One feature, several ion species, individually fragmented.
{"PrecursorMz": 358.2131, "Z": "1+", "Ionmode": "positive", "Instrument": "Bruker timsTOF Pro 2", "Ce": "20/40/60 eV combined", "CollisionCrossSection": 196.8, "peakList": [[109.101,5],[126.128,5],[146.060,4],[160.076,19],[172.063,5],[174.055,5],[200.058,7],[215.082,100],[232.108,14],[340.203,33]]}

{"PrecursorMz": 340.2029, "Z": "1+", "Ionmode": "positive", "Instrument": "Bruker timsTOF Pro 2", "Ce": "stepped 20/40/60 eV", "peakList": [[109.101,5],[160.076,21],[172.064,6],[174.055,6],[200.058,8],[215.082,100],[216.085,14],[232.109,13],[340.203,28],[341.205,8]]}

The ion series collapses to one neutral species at 357.2058 from 358.2131 as [M+H]+, 357.2062 from 340.2029 as [M+H-H2O]+.
1. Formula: C20H27N3O3
2. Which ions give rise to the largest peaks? from the [M+H]+ precursor, 340.203 C20H26N3O2+; 232.108 C12H14N3O2+; 215.082 C12H11N2O2+; 200.058 C11H8N2O2+; 109.101 C8H13+
3. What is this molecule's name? N-{[1-(1-hydroxy-2-methylpropyl)cyclopropyl]methyl}-2-(3-methoxyphenyl)-5-methyl-1H-imidazole-4-carboxamide
4. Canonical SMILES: COc1cccc(-c2nc(C(=O)NCC3(C(O)C(C)C)CC3)c(C)[nH]2)c1
